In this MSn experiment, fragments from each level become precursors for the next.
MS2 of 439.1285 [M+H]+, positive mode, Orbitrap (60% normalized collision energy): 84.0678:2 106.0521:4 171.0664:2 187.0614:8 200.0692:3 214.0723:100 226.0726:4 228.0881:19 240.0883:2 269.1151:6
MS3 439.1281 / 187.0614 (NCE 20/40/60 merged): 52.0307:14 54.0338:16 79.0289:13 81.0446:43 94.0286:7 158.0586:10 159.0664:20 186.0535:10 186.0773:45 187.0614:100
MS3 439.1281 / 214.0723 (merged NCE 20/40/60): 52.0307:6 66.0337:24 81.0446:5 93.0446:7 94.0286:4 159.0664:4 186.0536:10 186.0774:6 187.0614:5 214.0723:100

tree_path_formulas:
C21H20ClN6O3+, minus C12H13ClN2O2 gives C9H7N4O+
C21H20ClN6O3+, minus C11H12ClNO2 gives C10H8N5O+
Question: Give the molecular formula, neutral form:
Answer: C21H19ClN6O3
Question: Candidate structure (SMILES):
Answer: O=C(COc1ccc(Cl)cc1)N1CCN(c2ccc3nnc(-c4ccco4)n3n2)CC1
